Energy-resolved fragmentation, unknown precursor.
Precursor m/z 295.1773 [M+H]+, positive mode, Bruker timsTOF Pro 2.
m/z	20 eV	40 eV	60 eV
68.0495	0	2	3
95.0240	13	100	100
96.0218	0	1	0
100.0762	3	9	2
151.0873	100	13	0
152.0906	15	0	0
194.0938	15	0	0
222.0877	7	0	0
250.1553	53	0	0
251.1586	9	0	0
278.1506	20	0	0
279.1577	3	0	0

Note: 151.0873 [C8H11N2O+] is the top peak at low CE, replaced by 95.0240 [C4H3N2O+] once the energy is high.
- Can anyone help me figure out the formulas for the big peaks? 278.1506 C14H20N3O3+; 250.1553 C13H20N3O2+; 194.0938 C9H12N3O2+; 151.0873 C8H11N2O+; 95.0240 C4H3N2O+
- Which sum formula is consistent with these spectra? C14H22N4O3
- Proposed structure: COC1CC(C(N)=O)N(C(=O)c2cnn(C(C)(C)C)c2)C1
- What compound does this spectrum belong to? (2S,4S)-1-(1-tert-butyl-1H-pyrazole-4-carbonyl)-4-methoxypyrrolidine-2-carboxamide
